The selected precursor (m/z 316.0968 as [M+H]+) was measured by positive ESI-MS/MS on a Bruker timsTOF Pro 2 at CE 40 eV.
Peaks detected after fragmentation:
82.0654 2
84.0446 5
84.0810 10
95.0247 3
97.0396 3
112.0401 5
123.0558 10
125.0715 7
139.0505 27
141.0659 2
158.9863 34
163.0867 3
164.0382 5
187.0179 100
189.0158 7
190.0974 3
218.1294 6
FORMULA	C12H17N3O5S
GROUPS	carboxylic acid, sulfonamide, piperidine, pyrazole
SMILES	O=C(O)C1CCCN(S(=O)(=O)c2cnn3c2OCCC3)C1
